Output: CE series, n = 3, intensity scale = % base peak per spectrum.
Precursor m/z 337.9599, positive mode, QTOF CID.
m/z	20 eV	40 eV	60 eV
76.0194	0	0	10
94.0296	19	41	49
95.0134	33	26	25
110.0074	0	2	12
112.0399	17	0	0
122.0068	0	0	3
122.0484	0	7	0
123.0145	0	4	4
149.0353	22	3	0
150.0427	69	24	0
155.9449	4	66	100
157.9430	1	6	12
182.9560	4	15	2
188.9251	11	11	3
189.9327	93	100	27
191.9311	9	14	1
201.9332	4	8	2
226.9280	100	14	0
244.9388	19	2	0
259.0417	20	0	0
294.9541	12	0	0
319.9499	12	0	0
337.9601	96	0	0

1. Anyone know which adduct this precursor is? [M+H]+
2. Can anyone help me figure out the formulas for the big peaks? 319.9499 C12H7BrN3OS+, 259.0417 C12H9N3O2S+, 189.9327 C5H5BrNS+, 188.9251 C5H4BrNS+, 155.9449 C5H3BrN+, 150.0427 C7H6N2O2+, 149.0353 C7H5N2O2+, 110.0074 C5H4NS+
3. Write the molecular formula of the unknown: C12H8BrN3O2S
4. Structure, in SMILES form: Brc1cccnc1SCc1noc(-c2ccco2)n1
5. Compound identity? 3-bromo-2-({[5-(furan-2-yl)-1,2,4-oxadiazol-3-yl]methyl}sulfanyl)pyridine
